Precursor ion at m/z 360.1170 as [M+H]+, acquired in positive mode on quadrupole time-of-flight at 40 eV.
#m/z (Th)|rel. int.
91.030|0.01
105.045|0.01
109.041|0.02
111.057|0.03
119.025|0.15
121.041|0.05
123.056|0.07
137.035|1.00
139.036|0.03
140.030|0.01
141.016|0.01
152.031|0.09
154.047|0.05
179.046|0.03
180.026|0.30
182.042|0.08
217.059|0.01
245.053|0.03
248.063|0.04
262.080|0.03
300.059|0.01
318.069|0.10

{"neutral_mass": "359.1081", "formula": "C18H15F2N3O3", "fragments": "318.069 C15H10F2N3O3+; 180.026 C9H4F2NO+; 152.031 C8H4F2N+", "neutral_losses": "C3H6 (propene) to 318.069", "smiles": "CC(C)Oc1ccc(NC(=O)c2cc(-c3c(F)cccc3F)no2)cn1"}
